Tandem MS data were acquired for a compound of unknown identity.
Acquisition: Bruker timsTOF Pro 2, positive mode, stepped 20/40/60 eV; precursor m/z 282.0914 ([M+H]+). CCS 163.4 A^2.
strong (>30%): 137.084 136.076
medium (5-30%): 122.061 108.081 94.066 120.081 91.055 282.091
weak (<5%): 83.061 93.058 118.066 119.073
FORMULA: C12H15N3O3S
NAME: N-(3-hydroxy-2,4-dimethylphenyl)-1-methyl-1H-imidazole-4-sulfonamide
SMILES: O=S(=O)(Nc1ccc(C)c(O)c1C)c1cn(C)cn1
